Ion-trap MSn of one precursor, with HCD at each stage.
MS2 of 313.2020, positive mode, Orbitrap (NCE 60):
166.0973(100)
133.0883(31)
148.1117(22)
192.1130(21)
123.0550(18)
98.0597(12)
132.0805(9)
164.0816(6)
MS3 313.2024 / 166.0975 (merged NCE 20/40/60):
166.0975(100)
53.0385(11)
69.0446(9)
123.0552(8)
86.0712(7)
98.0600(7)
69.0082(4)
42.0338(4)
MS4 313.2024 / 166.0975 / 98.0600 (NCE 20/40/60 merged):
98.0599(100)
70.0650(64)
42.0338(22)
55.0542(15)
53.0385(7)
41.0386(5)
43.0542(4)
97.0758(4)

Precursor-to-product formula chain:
C18H25N4O+, minus C10H13N gives C8H12N3O+
ADDUCT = [M+H]+
FORMULA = C18H24N4O
SMILES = C1CN(c2nc(=O)c(C)c(C)[nH]2)CCN1c1cc(C)ccc1C
